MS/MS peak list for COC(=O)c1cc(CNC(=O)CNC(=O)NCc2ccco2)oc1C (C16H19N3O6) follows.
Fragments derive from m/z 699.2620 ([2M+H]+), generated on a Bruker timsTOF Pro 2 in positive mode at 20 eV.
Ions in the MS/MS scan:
350.135:999 227.103:228 181.062:53 153.055:43 198.088:42
Ion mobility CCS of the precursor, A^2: 247.2
